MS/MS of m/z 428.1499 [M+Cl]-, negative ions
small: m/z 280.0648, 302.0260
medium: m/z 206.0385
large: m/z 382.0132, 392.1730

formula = C21H23N5O3
smiles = c1c(C(=O)Nc2cccc(C(=O)N3CCOCC3)c2C)cnc2c1c(C)nn2C
instrument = Orbitrap ID-X
collision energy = NCE 20%
